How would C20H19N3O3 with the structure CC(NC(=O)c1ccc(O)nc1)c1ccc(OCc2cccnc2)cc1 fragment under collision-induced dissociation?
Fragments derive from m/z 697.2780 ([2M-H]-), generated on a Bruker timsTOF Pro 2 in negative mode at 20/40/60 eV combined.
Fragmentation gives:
strong (>30%): 348.136 [C20H18N3O3-]
medium (5-30%): 256.087 241.061 [C13H9N2O3-]
CCS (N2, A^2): 265.1
